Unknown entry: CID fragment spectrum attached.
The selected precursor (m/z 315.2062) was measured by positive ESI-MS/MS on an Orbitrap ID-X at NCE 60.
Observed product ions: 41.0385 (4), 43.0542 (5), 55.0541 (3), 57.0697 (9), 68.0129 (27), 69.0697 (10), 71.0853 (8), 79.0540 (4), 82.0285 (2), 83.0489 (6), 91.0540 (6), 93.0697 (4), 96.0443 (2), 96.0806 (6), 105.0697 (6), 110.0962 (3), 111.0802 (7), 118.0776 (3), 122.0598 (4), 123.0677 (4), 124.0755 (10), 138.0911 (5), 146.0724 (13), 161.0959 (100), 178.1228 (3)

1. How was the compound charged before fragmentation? [M+H]+
2. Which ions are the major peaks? 161.0959 C11H13O+, 146.0724 C10H10O+, 124.0755 C7H10NO+, 111.0802 C7H11O+, 71.0853 C5H11+, 69.0697 C5H9+, 68.0129 C3H2NO+, 57.0697 C4H9+
3. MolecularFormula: C19H26N2O2
4. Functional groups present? amide, ketone, benzene ring
5. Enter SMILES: CC1(C)CC(=O)C=C(NNC(=O)c2ccc(C(C)(C)C)cc2)C1
